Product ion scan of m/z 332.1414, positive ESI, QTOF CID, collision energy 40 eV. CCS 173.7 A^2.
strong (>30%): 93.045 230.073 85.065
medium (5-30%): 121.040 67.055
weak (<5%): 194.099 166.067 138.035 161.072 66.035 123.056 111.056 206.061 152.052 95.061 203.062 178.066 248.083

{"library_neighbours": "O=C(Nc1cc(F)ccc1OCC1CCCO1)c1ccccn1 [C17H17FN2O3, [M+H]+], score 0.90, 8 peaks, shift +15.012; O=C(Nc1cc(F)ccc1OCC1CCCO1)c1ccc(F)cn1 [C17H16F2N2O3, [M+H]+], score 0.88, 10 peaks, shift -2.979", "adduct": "[M+H]+", "candidate_formulas": "C15H23FNO4P (-2.3 ppm), C17H18FN3O3 (+2.7 ppm), C14H23Cl2N5 (+3.2 ppm), C13H24ClF2NO4 (-6.2 ppm), C11H27Cl2N5S (-6.9 ppm); 55 CHNOPSFCl formulas within 10 ppm", "formula": "C17H18FN3O3", "fragments": "230.073 C12H9FN3O+; 121.040 C6H5N2O+; 85.065 C5H9O+", "smiles": "Cc1cnc(C(=O)Nc2cc(F)ccc2OCC2CCCO2)cn1"}
